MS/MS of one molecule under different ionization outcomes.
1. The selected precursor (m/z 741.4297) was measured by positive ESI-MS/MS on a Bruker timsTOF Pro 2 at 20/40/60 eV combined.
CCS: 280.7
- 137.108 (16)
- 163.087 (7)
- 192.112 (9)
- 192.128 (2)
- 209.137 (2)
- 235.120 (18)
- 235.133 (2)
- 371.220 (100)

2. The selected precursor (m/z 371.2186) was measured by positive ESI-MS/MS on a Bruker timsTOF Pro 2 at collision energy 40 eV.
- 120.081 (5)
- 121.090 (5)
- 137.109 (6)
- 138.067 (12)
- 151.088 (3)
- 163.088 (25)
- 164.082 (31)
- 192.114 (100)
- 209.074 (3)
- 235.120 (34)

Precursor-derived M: 370.2112 from 741.4297 as [2M+H]+, 370.2113 from 371.2186 as [M+H]+.
1. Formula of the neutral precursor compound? C19H26N6O2
2. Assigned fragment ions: from the [2M+H]+ precursor, 371.220 C19H27N6O2+, 235.120 C11H15N4O2+, 192.112 C10H14N3O+, 163.087 C9H11N2O+, 137.108 C8H13N2+
3. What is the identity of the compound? 3-[(2,6-dimethylpyridin-4-yl)methyl]-1-[1-(4-methyl-3-oxo-3,4-dihydropyrazin-2-yl)piperidin-3-yl]urea
4. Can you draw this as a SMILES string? Cn1ccnc(N2CCCC(NC(=O)NCc3cc(C)nc(C)c3)C2)c1=O
